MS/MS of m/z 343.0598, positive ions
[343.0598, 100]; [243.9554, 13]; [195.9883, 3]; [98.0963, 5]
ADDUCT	[M+H]+
FORMULA	C14H18N2O2S3
FRAGMENTS	243.9554 C8H6NO2S3+; 98.0963 C6H12N+
SMILES	Cc1nc(-c2ccc(S(=O)(=O)N3CCC(C)CC3)s2)cs1
INSTRUMENT	Orbitrap ID-X
COLLISION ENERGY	20% (normalized)
